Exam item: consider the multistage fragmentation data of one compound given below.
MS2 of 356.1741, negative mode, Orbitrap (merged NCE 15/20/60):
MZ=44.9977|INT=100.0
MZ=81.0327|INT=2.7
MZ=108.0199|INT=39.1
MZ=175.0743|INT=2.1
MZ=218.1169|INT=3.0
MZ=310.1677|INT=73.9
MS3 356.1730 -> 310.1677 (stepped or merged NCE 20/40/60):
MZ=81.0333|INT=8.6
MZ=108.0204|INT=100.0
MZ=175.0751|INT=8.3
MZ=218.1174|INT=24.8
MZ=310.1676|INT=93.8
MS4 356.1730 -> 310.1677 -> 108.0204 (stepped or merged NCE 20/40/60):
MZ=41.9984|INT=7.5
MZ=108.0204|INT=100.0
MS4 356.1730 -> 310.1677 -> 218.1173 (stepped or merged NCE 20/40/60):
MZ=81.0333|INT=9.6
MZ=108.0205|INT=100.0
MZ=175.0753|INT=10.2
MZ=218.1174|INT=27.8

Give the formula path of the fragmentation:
C18H22N5O3- -(CH2O2)-> C17H20N5O- -(C13H18N2)-> C4H2N3O-
C18H22N5O3- -(CH2O2)-> C17H20N5O- -(C6H6N)-> C11H14N4O-
Precursor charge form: [M+HCOO]-. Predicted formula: C17H21N5O. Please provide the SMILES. NC1CC2CC(C(=O)Nc3cnn(Cc4cccnc4)c3)CC12.
